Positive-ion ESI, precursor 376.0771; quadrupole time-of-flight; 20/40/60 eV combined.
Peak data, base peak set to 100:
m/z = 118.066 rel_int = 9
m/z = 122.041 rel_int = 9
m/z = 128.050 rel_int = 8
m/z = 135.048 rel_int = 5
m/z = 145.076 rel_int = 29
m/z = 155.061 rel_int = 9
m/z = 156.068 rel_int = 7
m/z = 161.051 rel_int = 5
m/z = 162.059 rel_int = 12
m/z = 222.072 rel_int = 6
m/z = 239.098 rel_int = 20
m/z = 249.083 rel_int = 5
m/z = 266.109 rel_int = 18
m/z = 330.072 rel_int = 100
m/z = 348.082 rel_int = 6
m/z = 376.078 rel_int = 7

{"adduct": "[M+H]+", "neutral_mass": "375.0689", "formula": "C17H14FN3O4S", "smiles": "O=C(O)Cc1cccc(NS(=O)(=O)c2cnn(-c3ccccc3F)c2)c1"}
